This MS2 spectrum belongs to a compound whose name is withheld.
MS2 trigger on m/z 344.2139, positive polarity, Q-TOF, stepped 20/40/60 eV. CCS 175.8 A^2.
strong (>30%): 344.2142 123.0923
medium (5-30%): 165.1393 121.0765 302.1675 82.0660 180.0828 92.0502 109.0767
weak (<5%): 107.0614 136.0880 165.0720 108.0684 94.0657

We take [M+H]+, so the intact neutral weighs 344.2139 - 1.0073 = 343.2066 Da.
26 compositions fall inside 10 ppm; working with C20H26FN3O (+1.8 ppm; RDBE 9).
So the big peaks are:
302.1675 C17H21FN3O+, loss of propene (C3H6)
180.0828 C10H11FNO+, loss of C10H16N2
121.0765 C7H9N2+, loss of C13H18FNO
82.0660 C5H8N+, loss of C15H19FN2O
Structural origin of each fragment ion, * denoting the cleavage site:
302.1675 *N(C)c1ccc(CNC2CCCOc3c(F)cccc32)cn1
180.0828 *NC1CCCOc2c(F)cccc21
121.0765 *Cc1ccc(N(*)C)nc1
Taken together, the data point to CC(C)N(C)c1ccc(CNC2CCCOc3c(F)cccc32)cn1 (C20H26FN3O).
